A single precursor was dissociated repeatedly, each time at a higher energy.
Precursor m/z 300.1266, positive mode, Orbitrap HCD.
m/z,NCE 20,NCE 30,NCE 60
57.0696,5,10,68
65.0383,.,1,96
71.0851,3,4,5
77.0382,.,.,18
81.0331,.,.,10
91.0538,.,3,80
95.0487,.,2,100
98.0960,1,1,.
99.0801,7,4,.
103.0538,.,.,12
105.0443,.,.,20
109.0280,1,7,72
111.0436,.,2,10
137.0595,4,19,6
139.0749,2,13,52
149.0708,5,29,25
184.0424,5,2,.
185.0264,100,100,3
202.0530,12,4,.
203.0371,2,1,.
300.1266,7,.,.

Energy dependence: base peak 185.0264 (C8H9O3S+) at low CE -> 95.0487 (C6H7O+) at high CE.
Which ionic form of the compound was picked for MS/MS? [M+H]+. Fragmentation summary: 202.0530 C8H12NO3S+; 185.0264 C8H9O3S+; 103.0538 C8H7+; 95.0487 C6H7O+; 91.0538 C7H7+; 81.0331 C5H5O+; 77.0382 C6H5+; 65.0383 C5H5+. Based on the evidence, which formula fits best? C14H21NO4S. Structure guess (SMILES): CCOc1ccc(S(=O)(=O)NC(=O)CC(C)(C)C)cc1.
